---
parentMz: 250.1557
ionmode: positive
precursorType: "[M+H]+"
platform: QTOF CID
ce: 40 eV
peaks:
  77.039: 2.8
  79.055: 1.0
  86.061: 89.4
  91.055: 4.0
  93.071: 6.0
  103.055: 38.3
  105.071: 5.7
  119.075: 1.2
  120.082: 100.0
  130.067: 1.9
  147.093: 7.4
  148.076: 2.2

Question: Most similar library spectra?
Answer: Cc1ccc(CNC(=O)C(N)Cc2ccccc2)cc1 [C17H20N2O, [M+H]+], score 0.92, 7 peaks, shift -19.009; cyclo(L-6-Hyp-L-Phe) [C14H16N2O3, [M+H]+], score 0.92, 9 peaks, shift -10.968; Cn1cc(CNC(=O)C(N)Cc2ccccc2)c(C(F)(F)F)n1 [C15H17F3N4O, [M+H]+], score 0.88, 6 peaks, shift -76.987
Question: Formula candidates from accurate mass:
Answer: C10H20FN3O3 (-1.8 ppm), C13H19N3O2 (+2.8 ppm), C12H24ClNO2 (-4.5 ppm); 5 CHNOPSFCl formulas within 10 ppm
Question: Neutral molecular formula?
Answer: C13H19N3O2
Question: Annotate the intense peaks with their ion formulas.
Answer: 120.082 C8H10N+; 103.055 C8H7+; 86.061 C4H8NO+
Question: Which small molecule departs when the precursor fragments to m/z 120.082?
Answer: C5H10N2O2
Question: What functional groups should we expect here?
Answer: amide; primary amine; secondary amine; benzene ring; morpholine
Question: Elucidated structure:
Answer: NC(CNC(=O)C1COCCN1)c1ccccc1
